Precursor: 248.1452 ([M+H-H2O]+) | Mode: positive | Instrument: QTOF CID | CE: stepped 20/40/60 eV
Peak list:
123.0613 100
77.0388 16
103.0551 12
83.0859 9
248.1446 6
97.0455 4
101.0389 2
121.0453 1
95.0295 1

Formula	C15H20FNO2
Smiles	Cc1cc(CNC(=O)CC(C)(O)C2CC2)ccc1F
Name	3-cyclopropyl-N-[(4-fluoro-3-methylphenyl)methyl]-3-hydroxybutanamide
